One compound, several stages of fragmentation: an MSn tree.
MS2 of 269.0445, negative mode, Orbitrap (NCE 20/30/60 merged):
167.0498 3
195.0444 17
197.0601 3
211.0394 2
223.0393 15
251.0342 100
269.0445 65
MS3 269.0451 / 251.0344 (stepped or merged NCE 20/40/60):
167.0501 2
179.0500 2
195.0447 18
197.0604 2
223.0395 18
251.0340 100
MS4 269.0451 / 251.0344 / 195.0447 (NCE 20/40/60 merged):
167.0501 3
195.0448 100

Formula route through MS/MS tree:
C15H9O5-, minus H2O gives C15H7O4-, minus C2O2 gives C13H7O2-
Q: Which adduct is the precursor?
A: [M-H]-
Q: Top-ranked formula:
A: C15H10O5
Q: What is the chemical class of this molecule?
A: Anthracenes / Anthraquinones
Q: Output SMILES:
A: O=C1c2ccccc2C(=O)c2c1cc(O)c(CO)c2O
Q: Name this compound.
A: Lucidin
Q: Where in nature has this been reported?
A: Rubia tinctorum, Rubia wallichiana and 9 more
